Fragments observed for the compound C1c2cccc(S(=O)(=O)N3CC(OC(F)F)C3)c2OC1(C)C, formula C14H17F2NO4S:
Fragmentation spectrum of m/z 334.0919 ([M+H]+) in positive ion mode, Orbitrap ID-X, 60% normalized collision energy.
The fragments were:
**S (> 30 %)** 91.0545 [C7H7+],119.0860 [C9H11+]
**M (5–30 %)** 56.0496 [C3H6N+],79.0544 [C6H7+],93.0702,103.0545 [C8H7+],104.0623 [C8H8+],105.0338 [C7H5O+],107.0495 [C7H7O+],117.0703 [C9H9+],131.0497 [C9H7O+],132.0575 [C9H8O+],135.0810 [C9H11O+],145.0655,146.0732 [C10H10O+]
**W (≤ 5 %)** 129.0704 [C10H9+]
